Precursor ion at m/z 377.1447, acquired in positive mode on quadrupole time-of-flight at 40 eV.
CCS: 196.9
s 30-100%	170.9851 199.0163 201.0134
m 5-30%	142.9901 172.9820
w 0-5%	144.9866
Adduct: [M+H]+
Formula: C17H23ClF2N2O3
Smiles: CCCOc1c(Cl)cc(C(=O)N2CCNCC2C(F)F)cc1OCC
